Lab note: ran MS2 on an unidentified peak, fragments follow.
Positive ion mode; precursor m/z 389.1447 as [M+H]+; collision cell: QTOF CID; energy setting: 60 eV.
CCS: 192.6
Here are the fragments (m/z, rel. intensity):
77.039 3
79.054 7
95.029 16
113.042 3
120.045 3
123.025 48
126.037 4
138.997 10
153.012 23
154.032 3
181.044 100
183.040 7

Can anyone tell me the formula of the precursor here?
C19H22FN4O2S+
Deduce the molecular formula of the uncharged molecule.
C19H21FN4O2S
What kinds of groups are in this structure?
amide; urea; benzene ring; piperazine; thiazole; aryl fluoride
Tentative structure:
O=C(Nc1nc2c(s1)CCCC2)N1CCN(C(=O)c2ccc(F)cc2)CC1
Which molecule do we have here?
4-(4-fluorobenzoyl)-N-(4,5,6,7-tetrahydro-1,3-benzothiazol-2-yl)piperazine-1-carboxamide
